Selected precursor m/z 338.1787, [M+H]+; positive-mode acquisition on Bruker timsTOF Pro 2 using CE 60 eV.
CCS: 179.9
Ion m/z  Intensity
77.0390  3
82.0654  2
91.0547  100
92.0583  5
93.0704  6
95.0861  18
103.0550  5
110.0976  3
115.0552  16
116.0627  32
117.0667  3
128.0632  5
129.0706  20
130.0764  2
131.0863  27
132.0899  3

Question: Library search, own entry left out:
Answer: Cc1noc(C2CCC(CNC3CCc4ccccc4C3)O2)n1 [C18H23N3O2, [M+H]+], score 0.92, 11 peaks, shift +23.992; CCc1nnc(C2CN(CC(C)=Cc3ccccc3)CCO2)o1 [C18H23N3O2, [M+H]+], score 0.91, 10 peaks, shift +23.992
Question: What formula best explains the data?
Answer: C18H27NO3S
Question: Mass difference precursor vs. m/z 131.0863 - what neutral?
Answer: C8H17NO3S
Question: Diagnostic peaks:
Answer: 91.0547 = benzyl/tropylium; 77.0390 = phenyl
Question: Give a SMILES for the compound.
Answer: COCCC1(CNS(=O)(=O)c2ccc3c(c2)CCCC3)CCC1
